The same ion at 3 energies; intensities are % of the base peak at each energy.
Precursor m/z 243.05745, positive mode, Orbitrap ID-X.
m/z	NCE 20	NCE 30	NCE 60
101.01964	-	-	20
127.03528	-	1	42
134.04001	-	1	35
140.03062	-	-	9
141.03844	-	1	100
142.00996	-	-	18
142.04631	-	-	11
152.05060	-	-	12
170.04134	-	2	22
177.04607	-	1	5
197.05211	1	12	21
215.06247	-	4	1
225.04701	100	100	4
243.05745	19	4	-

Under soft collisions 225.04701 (C10H7F2N2O2+) leads; under hard collisions 141.03844 (C7H5F2N+) leads.
Which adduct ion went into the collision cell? [M+H]+
Molecular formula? C10H8F2N2O3
Propose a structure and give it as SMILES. O=C(O)c1cc(N2CCNC2=O)c(F)cc1F
